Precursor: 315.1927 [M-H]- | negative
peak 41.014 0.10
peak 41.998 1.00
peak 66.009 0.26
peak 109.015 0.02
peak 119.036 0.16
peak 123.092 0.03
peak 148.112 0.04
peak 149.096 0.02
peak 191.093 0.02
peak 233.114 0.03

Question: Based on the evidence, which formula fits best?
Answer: C16H24N6O
Question: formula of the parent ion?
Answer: C16H23N6O-
Question: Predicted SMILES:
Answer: n1onc2nc(N3CCCCCC3)c(N3CCCCCC3)nc12
Question: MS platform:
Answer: Orbitrap ID-X
Question: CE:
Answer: NCE 60%
